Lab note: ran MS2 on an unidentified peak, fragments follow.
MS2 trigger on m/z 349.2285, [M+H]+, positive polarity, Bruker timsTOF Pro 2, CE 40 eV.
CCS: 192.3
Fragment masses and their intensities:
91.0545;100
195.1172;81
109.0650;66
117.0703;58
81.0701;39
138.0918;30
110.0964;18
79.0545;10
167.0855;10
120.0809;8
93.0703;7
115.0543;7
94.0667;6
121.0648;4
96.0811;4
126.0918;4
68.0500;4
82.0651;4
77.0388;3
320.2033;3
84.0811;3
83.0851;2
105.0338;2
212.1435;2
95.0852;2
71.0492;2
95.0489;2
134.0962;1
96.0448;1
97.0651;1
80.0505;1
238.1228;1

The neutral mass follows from [M+H]+ as 349.2285 - 1.0073 = 348.2212 Da.
Neutral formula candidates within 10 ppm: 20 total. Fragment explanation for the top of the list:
C20H29FN2O2 -0.2 ppm, 81%
C23H28N2O +3.0 ppm, 98%
C13H26F2N8O +4.2 ppm, 86%
C20H32N2OS -6.6 ppm, 80%
C16H25FN8 +7.5 ppm, 75%
Scoring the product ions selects C23H28N2O (mass error +3.0 ppm, RDBE 11).
Given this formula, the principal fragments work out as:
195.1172 C15H15+, loss of C8H14N2O
167.0855 C13H11+, loss of C10H18N2O
138.0918 C8H12NO+, loss of C15H17N
117.0703 C9H9+, loss of C14H20N2O
110.0964 C7H12N+, loss of C16H17NO
109.0650 C7H9O+, loss of C16H20N2
91.0545 C7H7+, loss of C16H22N2O; benzyl/tropylium
81.0701 C6H9+, loss of C17H20N2O
79.0545 C6H7+, loss of C17H22N2O
Fragment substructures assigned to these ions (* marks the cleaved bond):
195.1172 *C(C)C(c1ccccc1)c1ccccc1
167.0855 *C(c1ccccc1)c1ccccc1
138.0918 *C(=O)C1CC12CCNCC2
110.0964 *C1CC12CCNCC2
In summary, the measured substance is c1cccc(C(c2ccccc2)C(C)NC(=O)C2CC23CCNCC3)c1, of composition C23H28N2O.
